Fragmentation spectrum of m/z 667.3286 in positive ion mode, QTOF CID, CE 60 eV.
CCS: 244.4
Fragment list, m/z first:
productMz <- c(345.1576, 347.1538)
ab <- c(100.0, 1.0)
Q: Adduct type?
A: [2M+Na]+
Q: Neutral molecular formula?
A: C17H23FN2O3
Q: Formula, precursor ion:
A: C34H46F2N4NaO6+
